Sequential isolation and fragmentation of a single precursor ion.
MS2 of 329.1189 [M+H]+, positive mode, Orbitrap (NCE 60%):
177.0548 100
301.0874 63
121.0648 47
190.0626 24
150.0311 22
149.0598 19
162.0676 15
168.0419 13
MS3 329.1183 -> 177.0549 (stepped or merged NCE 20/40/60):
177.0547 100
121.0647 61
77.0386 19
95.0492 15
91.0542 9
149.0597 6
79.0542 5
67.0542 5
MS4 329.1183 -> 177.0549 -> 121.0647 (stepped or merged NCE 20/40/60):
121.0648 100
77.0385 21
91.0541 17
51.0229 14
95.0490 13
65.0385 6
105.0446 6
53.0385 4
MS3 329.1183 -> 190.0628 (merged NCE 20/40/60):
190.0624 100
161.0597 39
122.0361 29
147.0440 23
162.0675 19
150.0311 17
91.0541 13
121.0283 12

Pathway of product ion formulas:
C19H18FO4+ -(C9H9FO)-> C10H9O3+ -(C2O2)-> C8H9O+
C19H18FO4+ -(C8H8FO)-> C11H10O3+
What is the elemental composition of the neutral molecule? C19H17FO4
Candidate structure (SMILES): CCOc1ccc2c(=O)c(Oc3ccc(F)cc3)c(C)oc2c1C
